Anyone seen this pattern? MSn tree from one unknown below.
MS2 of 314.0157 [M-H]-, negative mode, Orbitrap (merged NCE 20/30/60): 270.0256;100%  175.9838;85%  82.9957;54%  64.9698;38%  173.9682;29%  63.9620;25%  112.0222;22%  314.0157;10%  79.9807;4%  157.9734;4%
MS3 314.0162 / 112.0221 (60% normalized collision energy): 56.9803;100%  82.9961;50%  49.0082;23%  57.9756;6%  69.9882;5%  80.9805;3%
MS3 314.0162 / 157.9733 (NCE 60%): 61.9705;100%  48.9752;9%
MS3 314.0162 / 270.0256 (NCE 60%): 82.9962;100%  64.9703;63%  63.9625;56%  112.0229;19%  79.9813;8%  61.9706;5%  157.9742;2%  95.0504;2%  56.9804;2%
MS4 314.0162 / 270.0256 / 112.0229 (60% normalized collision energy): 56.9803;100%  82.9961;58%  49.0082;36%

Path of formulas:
C12H12NO5S2-, minus C7H6O5S gives C5H6NS-
C12H12NO5S2-, minus C7H8O4 gives C5H4NOS2-
C12H12NO5S2-, minus CO2 gives C11H12NO3S2-, minus C6H6O3S gives C5H6NS-
Write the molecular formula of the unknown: C12H13NO5S2. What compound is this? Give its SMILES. Cc1oc(C)c(S(=O)(=O)NCc2ccsc2)c1C(=O)O.
